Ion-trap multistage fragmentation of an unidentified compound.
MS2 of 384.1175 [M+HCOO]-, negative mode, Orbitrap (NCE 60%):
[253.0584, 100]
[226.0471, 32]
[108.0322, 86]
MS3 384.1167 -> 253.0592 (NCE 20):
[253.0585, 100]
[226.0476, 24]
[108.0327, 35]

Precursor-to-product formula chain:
C17H17F3N3O4- -(C5H9NO3)-> C12H8F3N2O-
1. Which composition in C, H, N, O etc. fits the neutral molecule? C16H16F3N3O2
2. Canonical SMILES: NC(C)CC(=O)Nc1ccc(Oc2ccc(C(F)(F)F)cc2)nc1
